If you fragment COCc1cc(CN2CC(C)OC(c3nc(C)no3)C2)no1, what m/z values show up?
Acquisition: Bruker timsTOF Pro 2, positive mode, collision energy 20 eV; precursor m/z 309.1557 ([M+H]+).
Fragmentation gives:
strong (>30%): 196.109 309.156
medium (5-30%): 195.113 225.124
weak (<5%): 112.076 183.113 251.116
CCS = 179.6
